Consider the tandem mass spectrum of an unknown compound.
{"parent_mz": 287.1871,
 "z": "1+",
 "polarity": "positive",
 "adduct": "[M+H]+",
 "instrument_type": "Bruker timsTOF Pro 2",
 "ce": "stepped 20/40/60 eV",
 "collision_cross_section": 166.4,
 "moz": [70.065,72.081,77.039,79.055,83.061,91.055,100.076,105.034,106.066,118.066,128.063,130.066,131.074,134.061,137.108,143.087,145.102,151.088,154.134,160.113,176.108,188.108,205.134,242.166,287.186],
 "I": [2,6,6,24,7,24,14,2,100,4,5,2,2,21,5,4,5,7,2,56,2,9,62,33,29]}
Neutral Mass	286.1794
Precursor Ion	C16H23N4O+
Fragments	242.166 C15H20N3+; 205.134 C12H17N2O+; 160.113 C11H14N+; 106.066 C7H8N+; 79.055 C6H7+
Neutral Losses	CH3NO (formamide (or NH3 + CO)) to 242.166
Diagnostic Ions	91.055 = benzyl/tropylium; 77.039 = phenyl
Formula	C16H22N4O
Rdbe	8
Groups	amide, secondary amine, benzene ring, pyrazole
Smiles	Cc1cnn(C(C)C(C)NC(C(N)=O)c2ccccc2)c1
Name	2-{[3-(4-methyl-1H-pyrazol-1-yl)butan-2-yl]amino}-2-phenylacetamide
